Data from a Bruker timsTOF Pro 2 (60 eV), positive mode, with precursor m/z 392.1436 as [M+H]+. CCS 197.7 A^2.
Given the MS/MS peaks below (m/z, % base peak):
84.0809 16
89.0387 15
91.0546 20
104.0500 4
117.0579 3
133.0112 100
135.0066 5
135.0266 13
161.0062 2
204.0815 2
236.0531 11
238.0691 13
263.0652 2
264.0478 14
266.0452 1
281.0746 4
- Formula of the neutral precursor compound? C22H21N3O2S
- Compound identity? N-(2-oxoazepan-3-yl)-2,4-diphenyl-1,3-thiazole-5-carboxamide
- Assigned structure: c1ccccc1-c1nc(-c2ccccc2)c(C(=O)NC2CCCCNC2=O)s1
